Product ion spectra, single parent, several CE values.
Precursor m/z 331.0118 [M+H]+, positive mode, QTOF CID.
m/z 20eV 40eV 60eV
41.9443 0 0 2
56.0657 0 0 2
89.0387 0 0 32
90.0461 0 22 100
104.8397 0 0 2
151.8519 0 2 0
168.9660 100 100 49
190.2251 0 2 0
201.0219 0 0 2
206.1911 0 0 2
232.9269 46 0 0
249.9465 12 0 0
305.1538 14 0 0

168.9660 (C7H6Br+) is most intense at low collision energy but is overtaken by 90.0461 (C7H6+) at high collision energy.
Q: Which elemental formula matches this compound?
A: C12H15BrN2O2S
Q: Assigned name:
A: 2-bromo-N-(1-cyanobutan-2-yl)-3-methylbenzene-1-sulfonamide
Q: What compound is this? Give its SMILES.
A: CCC(CC#N)NS(=O)(=O)c1cccc(C)c1Br
